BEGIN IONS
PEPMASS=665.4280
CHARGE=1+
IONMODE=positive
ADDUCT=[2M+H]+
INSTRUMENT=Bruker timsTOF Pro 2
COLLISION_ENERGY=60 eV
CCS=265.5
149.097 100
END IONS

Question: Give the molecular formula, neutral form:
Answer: C19H28N2O3
Question: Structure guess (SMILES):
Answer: COc1c(C)cc(CN(C)C(=O)C2CCN(C(C)=O)CC2)cc1C
